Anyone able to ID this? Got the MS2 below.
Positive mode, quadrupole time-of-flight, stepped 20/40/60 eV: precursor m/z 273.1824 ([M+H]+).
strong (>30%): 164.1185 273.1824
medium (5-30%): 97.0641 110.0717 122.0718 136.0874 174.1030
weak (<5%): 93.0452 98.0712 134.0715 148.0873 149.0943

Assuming [M+H]+, what neutral mass results? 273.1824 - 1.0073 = 272.1751 Da.
For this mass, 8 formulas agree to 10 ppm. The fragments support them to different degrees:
C14H20N6 +0.7 ppm, 98%
C11H21FN6O -3.5 ppm, 85%
C13H25ClN4 -6.1 ppm, 29%
C8H22F2N6O2 -7.7 ppm, 39%
Since C14H20N6 explains more fragment intensity than any rival, it was chosen (+0.7 ppm, RDBE 8).
Fragment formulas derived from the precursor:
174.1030 C10H12N3+, loss of C4H9N3
164.1185 C9H14N3+, loss of C5H7N3
148.0873 C8H10N3+, loss of C6H11N3
136.0874 C7H10N3+, loss of C7H11N3
134.0715 C7H8N3+, loss of C7H13N3
122.0718 C6H8N3+, loss of C8H13N3
110.0717 C5H8N3+, loss of C9H13N3
98.0712 C4H8N3+, loss of C10H13N3
97.0641 C4H7N3+, loss of C10H14N3
Likely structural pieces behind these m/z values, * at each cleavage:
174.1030 *C1CCN(c2nccc(C)n2)CC1
110.0717 *C(*)Cc1nncn1C
98.0712 *Cc1nncn1C
97.0641 *Cc1nncn1C
The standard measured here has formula C14H20N6 and structure Cc1ccnc(N2CCC(Cc3nncn3C)CC2)n1.
